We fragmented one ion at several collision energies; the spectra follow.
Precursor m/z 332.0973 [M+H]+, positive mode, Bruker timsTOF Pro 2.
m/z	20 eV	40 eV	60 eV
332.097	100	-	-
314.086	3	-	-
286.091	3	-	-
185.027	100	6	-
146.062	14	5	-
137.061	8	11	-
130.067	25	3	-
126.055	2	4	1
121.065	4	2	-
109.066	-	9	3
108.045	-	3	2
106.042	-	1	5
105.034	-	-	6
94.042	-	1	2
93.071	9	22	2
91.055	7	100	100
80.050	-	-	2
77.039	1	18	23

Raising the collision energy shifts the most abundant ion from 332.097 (C14H19FNO5S+) to 91.055 (C4H8FO+).
FRAGMENTS: 146.062 C6H9FNO2+, 130.067 C6H9FNO+, 93.071 C4H10FO+, 91.055 C4H8FO+, 77.039 C3H6FO+
FORMULA: C14H18FNO5S
SMILES: COc1ccc(C)cc1S(=O)(=O)N1CCC(C(F)C(=O)O)C1
NAME: 2-fluoro-2-[1-(2-methoxy-5-methylbenzenesulfonyl)pyrrolidin-3-yl]acetic acid
